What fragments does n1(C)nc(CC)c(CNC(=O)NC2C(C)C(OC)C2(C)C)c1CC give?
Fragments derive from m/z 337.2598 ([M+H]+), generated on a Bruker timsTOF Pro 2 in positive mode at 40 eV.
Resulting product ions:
[111.092, 3%] [123.092, 9%] [136.100, 2%] [137.108, 2%] [139.124, 32%] [151.124, 100%] [194.130, 28%].
